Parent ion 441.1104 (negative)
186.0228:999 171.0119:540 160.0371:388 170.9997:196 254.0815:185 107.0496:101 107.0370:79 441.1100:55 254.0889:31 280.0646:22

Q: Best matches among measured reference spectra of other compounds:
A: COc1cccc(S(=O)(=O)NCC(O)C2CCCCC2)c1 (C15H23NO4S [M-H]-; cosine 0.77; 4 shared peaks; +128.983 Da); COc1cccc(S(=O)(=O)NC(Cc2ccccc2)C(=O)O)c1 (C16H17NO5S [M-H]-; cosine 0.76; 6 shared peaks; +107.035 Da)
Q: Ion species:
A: [M-H]-
Q: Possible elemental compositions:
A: C12H23ClF4N6O3S (-0.1 ppm), C20H21F3N2O4S (+0.6 ppm), C17H23Cl2F3N4O2 (+6.0 ppm); 310 CHNOPSFCl formulas within 10 ppm
Q: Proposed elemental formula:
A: C20H21F3N2O4S
Q: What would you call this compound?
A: 1-(4-methoxybenzenesulfonyl)-N-[4-(trifluoromethyl)phenyl]piperidine-4-carboxamide
Q: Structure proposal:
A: COc1ccc(S(=O)(=O)N2CCC(C(=O)Nc3ccc(C(F)(F)F)cc3)CC2)cc1
Q: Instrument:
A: Bruker timsTOF Pro 2
Q: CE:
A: 40 eV
Q: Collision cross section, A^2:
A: 211.1
